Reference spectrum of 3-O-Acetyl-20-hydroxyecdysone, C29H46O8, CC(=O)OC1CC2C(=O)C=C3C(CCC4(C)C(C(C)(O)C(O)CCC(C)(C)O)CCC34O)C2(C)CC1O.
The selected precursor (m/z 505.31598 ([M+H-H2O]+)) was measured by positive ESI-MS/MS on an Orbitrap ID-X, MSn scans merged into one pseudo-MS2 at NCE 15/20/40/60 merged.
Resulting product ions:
strong (>30%): 81.06944 225.12729 343.18991 395.22132 451.28390 469.29415
medium (5-30%): 99.07991 283.16925
